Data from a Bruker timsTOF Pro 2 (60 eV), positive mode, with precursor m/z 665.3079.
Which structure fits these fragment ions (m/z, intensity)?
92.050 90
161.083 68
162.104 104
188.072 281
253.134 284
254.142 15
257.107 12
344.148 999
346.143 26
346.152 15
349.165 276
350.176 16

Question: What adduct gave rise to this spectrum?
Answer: [2M+Na]+
Question: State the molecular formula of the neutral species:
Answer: C18H19N5O
Question: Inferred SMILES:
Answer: N#CC1(c2ccc(C(=O)N3CCCC3Cn3ccnn3)cc2)CC1
Question: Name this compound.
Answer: 1-{4-[(2S)-2-[(1H-1,2,3-triazol-1-yl)methyl]pyrrolidine-1-carbonyl]phenyl}cyclopropane-1-carbonitrile
